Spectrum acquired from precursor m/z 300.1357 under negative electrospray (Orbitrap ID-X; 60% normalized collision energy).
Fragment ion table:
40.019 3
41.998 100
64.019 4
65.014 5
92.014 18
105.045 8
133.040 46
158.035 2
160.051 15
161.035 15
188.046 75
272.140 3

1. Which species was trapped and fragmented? [M-H]-
2. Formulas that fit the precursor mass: C16H19N3O3 (+1.1 ppm), C9H25ClN5O2P (-1.5 ppm), C14H21F2N3S (+1.8 ppm), C12H23F3NO2P (+3.7 ppm), C10H20N7O2P (+4.5 ppm); 16 CHNOPSFCl formulas within 5 ppm
3. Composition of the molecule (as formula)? C16H19N3O3
4. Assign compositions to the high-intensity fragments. 188.046 C9H6N3O2-, 133.040 C7H5N2O-, 41.998 CNO-
5. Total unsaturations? 9
6. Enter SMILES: O=C(c1cc(-c2ccoc2)n[nH]1)N1CC(C2CCOCC2)C1
